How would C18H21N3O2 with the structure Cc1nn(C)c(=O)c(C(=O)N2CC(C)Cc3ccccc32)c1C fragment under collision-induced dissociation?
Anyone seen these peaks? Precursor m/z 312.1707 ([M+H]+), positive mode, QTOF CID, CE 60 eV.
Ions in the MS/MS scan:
mass/charge: 80.050,92.050,108.045,109.077,136.040,137.072,146.097,165.066
Abund: 836,107,798,125,999,565,122,375
ann: C5H6N+,C6H6N+,C6H6NO+,C6H9N2+,C7H6NO2+,C7H9N2O+,C10H12N+,C8H9N2O2+
CCS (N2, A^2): 165.8
